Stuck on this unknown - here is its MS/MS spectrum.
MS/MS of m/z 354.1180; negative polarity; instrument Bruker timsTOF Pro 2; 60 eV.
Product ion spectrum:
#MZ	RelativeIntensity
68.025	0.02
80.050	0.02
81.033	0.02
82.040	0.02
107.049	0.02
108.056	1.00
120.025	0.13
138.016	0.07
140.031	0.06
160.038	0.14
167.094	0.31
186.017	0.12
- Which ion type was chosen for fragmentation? [M-H]-
- Uncharged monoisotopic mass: 355.1256
- What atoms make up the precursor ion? C15H15F3N5O2-
- Top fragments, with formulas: 186.017 C8H3F3NO-, 167.094 C7H11N4O-, 160.038 C7H5F3N-, 120.025 C7H3FN-, 108.056 C5H6N3-
- Deduce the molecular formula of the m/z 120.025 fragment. C7H3FN-
- Which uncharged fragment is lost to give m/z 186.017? C7H12N4O
- Which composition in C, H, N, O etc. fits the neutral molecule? C15H16F3N5O2
- Rings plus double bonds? 9
- Substructure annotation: amide; pyridine; trifluoromethyl
- Can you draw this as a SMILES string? O=C(Cc1cnccc1C(F)(F)F)NCC1CCC(c2ncn[nH]2)O1
